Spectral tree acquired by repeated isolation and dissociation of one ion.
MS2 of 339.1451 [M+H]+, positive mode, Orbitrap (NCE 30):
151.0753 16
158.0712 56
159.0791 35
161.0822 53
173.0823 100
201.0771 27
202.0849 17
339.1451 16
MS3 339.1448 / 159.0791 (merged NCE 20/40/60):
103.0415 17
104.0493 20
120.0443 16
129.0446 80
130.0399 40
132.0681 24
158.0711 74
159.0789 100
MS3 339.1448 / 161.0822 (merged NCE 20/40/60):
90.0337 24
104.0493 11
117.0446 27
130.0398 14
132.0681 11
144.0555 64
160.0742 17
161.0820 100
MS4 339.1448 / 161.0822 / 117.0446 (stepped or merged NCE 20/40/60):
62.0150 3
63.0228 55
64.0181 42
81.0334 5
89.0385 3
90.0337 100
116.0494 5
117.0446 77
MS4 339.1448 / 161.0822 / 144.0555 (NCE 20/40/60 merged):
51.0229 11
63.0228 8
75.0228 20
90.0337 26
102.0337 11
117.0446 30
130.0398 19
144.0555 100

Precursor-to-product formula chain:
C18H19N4O3+, minus C9H10NO3 gives C9H9N3+
C18H19N4O3+, minus C10H10O3 gives C8H9N4+, minus CH4N2 gives C7H5N2+
C18H19N4O3+, minus C10H10O3 gives C8H9N4+, minus H3N gives C8H6N3+
Q: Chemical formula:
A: C18H18N4O3
Q: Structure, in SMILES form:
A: CCOc1ccccc1OCC(=O)NN=C1N=C(N)c2ccccc21
